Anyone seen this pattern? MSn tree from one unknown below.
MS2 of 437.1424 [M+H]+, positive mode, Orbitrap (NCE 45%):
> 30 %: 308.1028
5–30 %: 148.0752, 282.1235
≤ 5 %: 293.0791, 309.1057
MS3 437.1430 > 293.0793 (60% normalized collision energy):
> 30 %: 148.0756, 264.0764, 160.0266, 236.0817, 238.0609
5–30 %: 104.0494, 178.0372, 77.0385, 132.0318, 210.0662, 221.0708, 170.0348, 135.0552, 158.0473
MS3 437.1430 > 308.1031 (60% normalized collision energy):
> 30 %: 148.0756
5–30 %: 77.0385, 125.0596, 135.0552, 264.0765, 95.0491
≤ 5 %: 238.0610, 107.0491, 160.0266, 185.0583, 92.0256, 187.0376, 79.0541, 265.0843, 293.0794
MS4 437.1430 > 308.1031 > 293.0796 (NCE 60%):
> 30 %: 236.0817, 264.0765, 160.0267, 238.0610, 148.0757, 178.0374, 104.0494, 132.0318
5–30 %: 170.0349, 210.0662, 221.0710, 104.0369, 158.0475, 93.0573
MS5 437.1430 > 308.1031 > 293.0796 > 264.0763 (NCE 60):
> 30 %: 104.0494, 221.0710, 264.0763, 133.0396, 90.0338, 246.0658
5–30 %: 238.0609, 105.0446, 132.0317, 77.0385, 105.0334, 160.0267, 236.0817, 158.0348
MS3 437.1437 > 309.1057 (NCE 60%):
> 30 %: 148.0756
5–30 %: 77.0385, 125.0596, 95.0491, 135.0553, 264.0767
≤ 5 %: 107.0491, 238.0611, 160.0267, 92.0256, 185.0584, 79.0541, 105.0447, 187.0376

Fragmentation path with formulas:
C23H19F2N4O3+ -(C7H8F2N)-> C16H11N3O3+
C23H19F2N4O3+ -(C6H5F2N)-> C17H14N3O3+ -(CH3)-> C16H11N3O3+ -(CHO)-> C15H10N3O2+
- Write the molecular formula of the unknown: C23H18F2N4O3
- Structural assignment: COc1ccc(-n2c(C)nc3ccc(NC(=O)Nc4cc(F)ccc4F)cc3c2=O)cc1
- Compound: 1-(2,5-Difluorophenyl)-3-(3-(4-methoxyphenyl)-2-methyl-4-oxo-3,4-dihydroquinazolin-6-yl)urea
